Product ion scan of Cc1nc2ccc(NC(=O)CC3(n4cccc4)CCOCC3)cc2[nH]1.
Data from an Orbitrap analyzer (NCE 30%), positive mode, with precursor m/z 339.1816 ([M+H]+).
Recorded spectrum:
81.070 ... 0.269 C6H9+, 148.087 ... 0.729 C8H10N3+, 150.091 ... 0.552 C9H12NO+, 174.066 ... 0.845 C9H8N3O+, 242.129 ... 0.251 C14H16N3O+, 254.129 ... 0.518 C15H16N3O+, 272.140 ... 1.000 C15H18N3O2+, 339.182 ... 0.567 C19H23N4O2+
